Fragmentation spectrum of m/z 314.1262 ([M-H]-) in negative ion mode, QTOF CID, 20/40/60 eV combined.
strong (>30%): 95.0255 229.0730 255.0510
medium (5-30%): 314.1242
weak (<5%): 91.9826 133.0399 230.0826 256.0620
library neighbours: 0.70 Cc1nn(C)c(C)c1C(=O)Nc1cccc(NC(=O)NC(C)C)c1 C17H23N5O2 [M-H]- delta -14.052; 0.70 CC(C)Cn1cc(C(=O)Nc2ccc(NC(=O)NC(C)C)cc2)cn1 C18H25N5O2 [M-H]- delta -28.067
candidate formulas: C15H17N5O3 (+1.1 ppm), C12H26FNO3S2 (-1.1 ppm), C12H18FN5O4 (-2.6 ppm), C11H23ClFN3O4 (-8.4 ppm), C13H16F3N5O (+8.8 ppm); 35 CHNOPSFCl formulas within 10 ppm
formula: C15H17N5O3
precursor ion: C15H16N5O3-
fragments: 255.0510 C12H7N4O3-, 229.0730 C11H9N4O2-, 133.0399 C7H5N2O-, 95.0255 C4H3N2O-
smiles: CC(C)NC(=O)Nc1cccc(NC(=O)c2ccc(=O)[nH]n2)c1
